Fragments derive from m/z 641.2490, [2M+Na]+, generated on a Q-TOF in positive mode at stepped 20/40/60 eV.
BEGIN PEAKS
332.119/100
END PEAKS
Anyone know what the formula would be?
C15H17F2N3O2
Degrees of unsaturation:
8
